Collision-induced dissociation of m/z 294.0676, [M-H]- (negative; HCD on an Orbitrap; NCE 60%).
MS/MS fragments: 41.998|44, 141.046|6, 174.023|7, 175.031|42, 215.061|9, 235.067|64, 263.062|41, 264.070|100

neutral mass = 295.0757
precursor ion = C16H9FN3O2-
fragments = 264.070 C16H9FN2O-; 263.062 C16H8FN2O-; 235.067 C15H8FN2-
formula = C16H10FN3O2
rdbe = 13
groups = benzene ring, indole, aryl fluoride
name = 5'-fluoroindirubinoxime
smiles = O=Nc1c(-c2c(O)[nH]c3ccc(F)cc23)[nH]c2ccccc12
